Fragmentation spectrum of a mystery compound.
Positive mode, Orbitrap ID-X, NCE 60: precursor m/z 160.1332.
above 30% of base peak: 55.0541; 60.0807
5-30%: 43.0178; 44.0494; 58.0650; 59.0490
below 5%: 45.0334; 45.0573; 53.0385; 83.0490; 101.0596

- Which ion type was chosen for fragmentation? [M]+
- Molecular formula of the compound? C8H18NO2+
- Annotated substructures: carboxylic acid, quaternary ammonium
- Compound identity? delta-Valerobetaine
- Can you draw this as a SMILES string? C(CCC[N+](C)(C)C)C(=O)O
